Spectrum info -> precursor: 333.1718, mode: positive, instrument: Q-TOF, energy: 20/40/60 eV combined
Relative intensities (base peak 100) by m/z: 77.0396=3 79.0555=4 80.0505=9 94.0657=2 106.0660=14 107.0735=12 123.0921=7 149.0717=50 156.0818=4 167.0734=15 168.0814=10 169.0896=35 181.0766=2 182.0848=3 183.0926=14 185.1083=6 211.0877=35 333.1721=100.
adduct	[M+H]+
formula	C20H20N4O
smiles	Cc1ccc(CNC(=O)NC(c2ccccc2)c2ccncc2)cn1
name	3-[(6-methylpyridin-3-yl)methyl]-1-[phenyl(pyridin-4-yl)methyl]urea
